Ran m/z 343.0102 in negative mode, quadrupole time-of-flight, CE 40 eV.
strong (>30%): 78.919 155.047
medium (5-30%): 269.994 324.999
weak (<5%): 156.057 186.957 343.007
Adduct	[M-H]-
Precursor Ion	C13H13BrFN2O3-
Neutral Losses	H2O (water) to 324.999
Diagnostic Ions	78.919 = bromide
Formula	C13H14BrFN2O3
Smiles	Cc1c(Br)cc(F)cc1C(=O)NC1(C(N)=O)CCOC1
